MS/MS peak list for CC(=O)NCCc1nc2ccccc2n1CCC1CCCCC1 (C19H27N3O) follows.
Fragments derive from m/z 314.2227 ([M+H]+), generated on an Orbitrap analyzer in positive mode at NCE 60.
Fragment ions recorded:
<peaks>
	255.186 = 0.77 = C17H23N2+
	243.185 = 0.12 = C16H23N2+
	159.091 = 0.27 = C10H11N2+
	145.075 = 1.00 = C9H9N2+
	133.076 = 0.07 = C8H9N2+
	83.085 = 0.05 = C6H11+
	69.069 = 0.49 = C5H9+
	55.054 = 0.14 = C4H7+
</peaks>
